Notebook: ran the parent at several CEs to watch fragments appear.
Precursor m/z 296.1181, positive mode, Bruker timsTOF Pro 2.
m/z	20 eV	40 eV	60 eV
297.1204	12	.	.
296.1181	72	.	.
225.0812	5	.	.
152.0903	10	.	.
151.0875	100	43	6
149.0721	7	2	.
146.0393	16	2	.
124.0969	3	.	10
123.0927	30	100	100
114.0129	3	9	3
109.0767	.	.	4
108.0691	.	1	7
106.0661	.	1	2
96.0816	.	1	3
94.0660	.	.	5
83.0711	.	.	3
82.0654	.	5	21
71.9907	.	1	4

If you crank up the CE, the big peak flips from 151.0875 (C8H11N2O+) to 123.0927 (C7H11N2+).
Adduct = [M+H]+
Formula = C12H17N5O2S
Smiles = COCc1nsc(NC(=O)Cc2c(C)nn(C)c2C)n1
